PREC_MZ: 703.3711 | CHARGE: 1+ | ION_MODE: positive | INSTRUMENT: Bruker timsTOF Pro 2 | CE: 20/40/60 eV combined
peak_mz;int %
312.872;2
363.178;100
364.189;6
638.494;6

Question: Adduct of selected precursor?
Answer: [2M+Na]+
Question: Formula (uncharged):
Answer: C19H24N4O2
